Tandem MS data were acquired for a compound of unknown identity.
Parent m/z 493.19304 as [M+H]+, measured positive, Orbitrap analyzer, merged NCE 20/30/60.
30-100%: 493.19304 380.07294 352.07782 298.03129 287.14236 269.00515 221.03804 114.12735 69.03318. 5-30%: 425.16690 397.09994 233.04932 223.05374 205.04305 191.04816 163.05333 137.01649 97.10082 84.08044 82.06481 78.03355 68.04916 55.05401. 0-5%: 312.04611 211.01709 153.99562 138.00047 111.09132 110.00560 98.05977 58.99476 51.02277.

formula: C23H32N4O4S2
groups: amide, sulfonamide, piperidine, thiophene
smiles: Cc1sc(-c2noc(C3CC3)n2)cc1S(=O)(=O)N1CCC(C(=O)NC2CCC(C)CC2)CC1
